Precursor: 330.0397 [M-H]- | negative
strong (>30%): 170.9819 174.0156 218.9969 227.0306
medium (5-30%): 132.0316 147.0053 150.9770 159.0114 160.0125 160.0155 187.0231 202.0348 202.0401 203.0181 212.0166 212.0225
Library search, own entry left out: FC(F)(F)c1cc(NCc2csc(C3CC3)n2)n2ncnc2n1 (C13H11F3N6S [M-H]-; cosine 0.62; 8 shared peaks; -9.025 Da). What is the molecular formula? C10H8F3N7OS. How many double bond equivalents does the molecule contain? 9. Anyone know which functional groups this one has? methoxy, pyrimidine, trifluoromethyl. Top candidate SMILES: n1cnn2c(Sc3nnc(COC)[nH]3)cc(C(F)(F)F)nc12. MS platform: Bruker timsTOF Pro 2. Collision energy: 60 eV. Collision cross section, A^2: 164.1.
